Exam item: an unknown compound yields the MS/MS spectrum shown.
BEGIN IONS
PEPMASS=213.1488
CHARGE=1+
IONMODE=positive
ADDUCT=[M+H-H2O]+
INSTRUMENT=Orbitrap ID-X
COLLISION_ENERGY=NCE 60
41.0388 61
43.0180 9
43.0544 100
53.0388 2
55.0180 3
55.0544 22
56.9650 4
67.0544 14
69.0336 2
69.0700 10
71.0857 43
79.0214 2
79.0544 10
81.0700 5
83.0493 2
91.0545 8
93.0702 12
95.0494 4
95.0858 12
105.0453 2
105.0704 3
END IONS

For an [M+H-H2O]+ ion, the uncharged species has mass 213.1488 + 17.0033 = 230.1521 Da.
For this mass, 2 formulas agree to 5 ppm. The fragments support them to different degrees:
C12H22O4 +1.2 ppm, 94%
The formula C12H22O4 best accounts for the observed fragments, at +1.2 ppm and RDBE 2.
Peak-by-peak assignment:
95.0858 C7H11+, loss of C5H10O3
93.0702 C7H9+, loss of C5H12O3
71.0857 C5H11+, loss of C7H10O3
67.0544 C5H7+, loss of C7H14O3
55.0544 C4H7+, loss of C8H14O3
43.0544 C3H7+, loss of C9H14O3
41.0388 C3H5+, loss of C9H16O3
For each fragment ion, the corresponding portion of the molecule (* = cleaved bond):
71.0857 *C(C)C(*)CC
67.0544 *C(C)C(*)CC
Match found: C12H22O4 / CCC(O)C(C)C1CCC(C(C)C(=O)O)O1
Classification: Organoheterocyclic compounds / Oxolanes
